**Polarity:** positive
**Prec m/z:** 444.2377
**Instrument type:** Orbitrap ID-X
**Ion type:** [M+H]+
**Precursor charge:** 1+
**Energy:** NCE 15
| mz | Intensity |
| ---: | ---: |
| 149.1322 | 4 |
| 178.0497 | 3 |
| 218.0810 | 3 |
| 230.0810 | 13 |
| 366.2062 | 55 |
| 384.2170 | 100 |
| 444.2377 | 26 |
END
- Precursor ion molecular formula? C25H34NO6+
- Provide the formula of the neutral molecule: C25H33NO6
- Equivalents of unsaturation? 10
- What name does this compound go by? Chartarlactam K
- Output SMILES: CC(=O)OC1C(O)CC2(C)C(CCC(C)C23Cc2c(O)cc4c(c2O3)CNC4=O)C1(C)C
- From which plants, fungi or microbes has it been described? Stachybotrys chartarum
